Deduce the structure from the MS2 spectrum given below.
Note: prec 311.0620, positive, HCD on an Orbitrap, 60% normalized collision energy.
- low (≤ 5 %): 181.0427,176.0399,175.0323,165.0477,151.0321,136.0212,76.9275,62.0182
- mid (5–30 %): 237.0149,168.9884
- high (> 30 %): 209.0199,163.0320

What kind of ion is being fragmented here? [M+H]+. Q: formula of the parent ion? C12H15N4O2S2+. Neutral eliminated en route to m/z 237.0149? C2H6N2O. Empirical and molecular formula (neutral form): C12H14N4O2S2. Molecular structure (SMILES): CNC(=O)NC(=O)CSc1ncnc2sc(C)c(C)c12.
